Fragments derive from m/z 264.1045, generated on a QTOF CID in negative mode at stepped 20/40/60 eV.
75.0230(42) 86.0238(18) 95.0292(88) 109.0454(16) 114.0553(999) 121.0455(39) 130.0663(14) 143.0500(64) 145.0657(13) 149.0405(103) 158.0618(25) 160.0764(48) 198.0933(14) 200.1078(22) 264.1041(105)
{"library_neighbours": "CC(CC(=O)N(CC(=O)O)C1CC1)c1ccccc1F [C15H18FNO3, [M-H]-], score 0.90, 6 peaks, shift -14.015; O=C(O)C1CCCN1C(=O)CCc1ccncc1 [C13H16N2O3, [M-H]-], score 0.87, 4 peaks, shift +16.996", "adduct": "[M-H]-", "candidate_formulas": "C14H16FNO3 (+1.3 ppm), C11H21Cl2N3 (+2.0 ppm), C11H17F2NO4 (-3.0 ppm), C9H16F5NO2 (+6.2 ppm), C14H19NO2S (-7.1 ppm); 17 CHNOPSFCl formulas within 10 ppm", "formula": "C14H16FNO3", "smiles": "c1(F)ccccc1CCC(=O)N(CC(=O)O)C1CC1"}
